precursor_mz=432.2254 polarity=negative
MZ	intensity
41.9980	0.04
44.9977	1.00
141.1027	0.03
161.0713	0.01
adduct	[M+HCOO]-
formula	C20H29N5O3
precursor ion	C21H30N5O5-
diagnostic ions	41.9980 = cyanate
groups	amide, lactam, piperidine, imidazole
smiles	Cn1cncc1C1C(C(=O)N2CCCC(CC(N)=O)C2)CCC(=O)N1C1CC1
instrument	Orbitrap ID-X
collision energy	60% (normalized)
